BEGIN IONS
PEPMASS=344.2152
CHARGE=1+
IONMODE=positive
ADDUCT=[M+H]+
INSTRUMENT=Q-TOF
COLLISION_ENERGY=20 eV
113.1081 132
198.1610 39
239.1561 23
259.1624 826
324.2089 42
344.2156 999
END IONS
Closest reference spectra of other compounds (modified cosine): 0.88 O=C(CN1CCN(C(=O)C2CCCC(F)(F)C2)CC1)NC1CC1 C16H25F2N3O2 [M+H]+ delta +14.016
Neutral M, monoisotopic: 343.2071
Which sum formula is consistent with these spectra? C17H27F2N3O2
State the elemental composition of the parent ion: C17H28F2N3O2+
Losses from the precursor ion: FH (hydrogen fluoride) to 324.2089
Detected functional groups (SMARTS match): amide, tertiary amine, piperazine
Putative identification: N-cyclopropyl-2-[4-(4,4-difluorocyclohexanecarbonyl)piperazin-1-yl]propanamide
Report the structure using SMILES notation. CC(C(=O)NC1CC1)N1CCN(C(=O)C2CCC(F)(F)CC2)CC1
